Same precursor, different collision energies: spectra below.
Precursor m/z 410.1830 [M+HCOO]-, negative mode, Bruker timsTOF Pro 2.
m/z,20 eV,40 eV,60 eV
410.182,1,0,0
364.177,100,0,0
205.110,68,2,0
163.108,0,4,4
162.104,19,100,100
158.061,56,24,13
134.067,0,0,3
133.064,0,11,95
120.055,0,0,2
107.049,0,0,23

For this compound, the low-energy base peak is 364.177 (C20H22N5O2-) and the high-energy base peak is 162.104 (C9H12N3-).
1. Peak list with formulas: 364.177 C20H22N5O2-, 205.110 C10H13N4O-, 162.104 C9H12N3-, 158.061 C10H8NO-, 133.064 C9H9O-
2. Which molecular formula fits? C20H23N5O2
3. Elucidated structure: O=C(Nc1ccc(N2CCCC2)nc1)NC1CC(=O)N(c2ccccc2)C1
